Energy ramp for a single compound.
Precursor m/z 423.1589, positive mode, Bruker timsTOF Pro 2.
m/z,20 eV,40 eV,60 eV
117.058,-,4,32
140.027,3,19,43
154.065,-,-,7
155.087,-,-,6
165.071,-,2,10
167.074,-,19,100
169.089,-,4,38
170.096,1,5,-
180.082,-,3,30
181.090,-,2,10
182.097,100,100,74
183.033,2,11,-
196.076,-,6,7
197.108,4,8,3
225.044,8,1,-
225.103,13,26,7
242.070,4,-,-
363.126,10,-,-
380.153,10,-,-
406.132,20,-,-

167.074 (C12H9N+) becomes the base peak at high energy, while 182.097 (C13H12N+) holds that role at low energy.
ADDUCT	[M+H]+
FRAGMENTS	406.132 C23H21ClN3O2+, 380.153 C22H23ClN3O+, 363.126 C22H20ClN2O+, 183.033 C8H8ClN2O+, 182.097 C13H12N+, 180.082 C13H10N+, 169.089 C12H11N+, 167.074 C12H9N+
FORMULA	C23H23ClN4O2
SMILES	NC(=O)NC(CC(=O)N1CC=C(c2c[nH]c3ccccc23)CC1)c1ccccc1Cl
